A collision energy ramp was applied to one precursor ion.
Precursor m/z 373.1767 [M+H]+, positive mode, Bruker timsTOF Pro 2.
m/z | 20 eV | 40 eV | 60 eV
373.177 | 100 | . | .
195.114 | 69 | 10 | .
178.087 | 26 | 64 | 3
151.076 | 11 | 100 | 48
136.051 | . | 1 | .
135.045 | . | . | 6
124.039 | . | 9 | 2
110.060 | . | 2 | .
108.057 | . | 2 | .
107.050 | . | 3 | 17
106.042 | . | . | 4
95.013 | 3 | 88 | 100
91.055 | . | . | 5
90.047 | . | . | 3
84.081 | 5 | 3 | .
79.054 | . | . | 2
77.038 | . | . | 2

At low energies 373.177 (C20H25N2O5+) dominates the spectrum; 95.013 (C5H3O2+) does so at high energies.
formula: C20H24N2O5
smiles: COc1ccc(CC(=O)NC2CCN(C(=O)c3ccoc3)CC2)cc1OC
name: 2-(3,4-dimethoxyphenyl)-N-[1-(furan-3-carbonyl)piperidin-4-yl]acetamide
